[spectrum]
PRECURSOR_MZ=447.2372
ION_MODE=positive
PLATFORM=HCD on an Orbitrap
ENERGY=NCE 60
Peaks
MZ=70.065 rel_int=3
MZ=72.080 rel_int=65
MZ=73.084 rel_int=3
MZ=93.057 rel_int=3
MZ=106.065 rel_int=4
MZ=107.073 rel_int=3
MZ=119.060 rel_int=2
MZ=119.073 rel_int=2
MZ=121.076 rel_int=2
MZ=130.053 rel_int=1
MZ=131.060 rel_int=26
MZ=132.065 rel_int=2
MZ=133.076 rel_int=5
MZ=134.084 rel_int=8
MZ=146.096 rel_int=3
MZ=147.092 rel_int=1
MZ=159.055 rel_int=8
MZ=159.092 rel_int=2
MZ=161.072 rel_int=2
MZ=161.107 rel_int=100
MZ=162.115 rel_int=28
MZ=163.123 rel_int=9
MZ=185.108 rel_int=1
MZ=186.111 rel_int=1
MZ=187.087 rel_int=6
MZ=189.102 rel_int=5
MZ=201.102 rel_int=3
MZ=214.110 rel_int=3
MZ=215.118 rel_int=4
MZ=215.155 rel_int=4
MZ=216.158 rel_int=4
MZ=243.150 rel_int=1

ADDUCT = [M]+
FORMULA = C24H29N7O2
RDBE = 14
SMILES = CCCC(NC(=O)Cc1ccc(-n2cnnn2)cc1)C(=O)Nc1cccc(N2CCCC2)c1
